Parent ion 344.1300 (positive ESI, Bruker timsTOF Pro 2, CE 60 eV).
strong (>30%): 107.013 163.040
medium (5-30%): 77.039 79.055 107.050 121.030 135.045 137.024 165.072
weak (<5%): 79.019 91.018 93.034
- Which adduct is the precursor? [M+H]+
- Monoisotopic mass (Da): 343.1220
- Can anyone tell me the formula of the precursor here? C19H19FNO4+
- Annotate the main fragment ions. 165.072 C10H10FO+; 91.018 C6H3O+; 79.055 C6H7+; 77.039 C6H5+
- Composition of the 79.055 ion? C6H7+
- Single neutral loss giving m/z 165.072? C9H9NO3
- What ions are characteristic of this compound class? 77.039 = phenyl
- Empirical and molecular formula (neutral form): C19H18FNO4
- Equivalents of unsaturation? 11
- Which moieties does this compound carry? amide; benzene ring; morpholine; aryl fluoride
- Proposed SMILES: O=C(c1cccc2c1OCCO2)N1CCOC(c2cccc(F)c2)C1
